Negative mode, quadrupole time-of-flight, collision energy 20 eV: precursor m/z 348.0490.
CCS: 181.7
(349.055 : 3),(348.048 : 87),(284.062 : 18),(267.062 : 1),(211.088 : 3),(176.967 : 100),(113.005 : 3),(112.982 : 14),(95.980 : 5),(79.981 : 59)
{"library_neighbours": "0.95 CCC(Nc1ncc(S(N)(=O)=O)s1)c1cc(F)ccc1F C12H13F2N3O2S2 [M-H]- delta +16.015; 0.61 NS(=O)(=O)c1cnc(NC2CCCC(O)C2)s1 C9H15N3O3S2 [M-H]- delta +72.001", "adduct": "[M-H]-", "candidate_formulas": "C15H15N3O3S2 (+2.3 ppm), C17H16ClNO3S (+6.7 ppm), C10H19ClF2N3O2PS (-8.4 ppm); 106 CHNOPSFCl formulas within 10 ppm", "formula": "C15H15N3O3S2", "fragments": "95.980 C3N2S-; 79.981 H2NO2S-", "smiles": "COc1ccc2ccccc2c1CNc1ncc(S(N)(=O)=O)s1"}
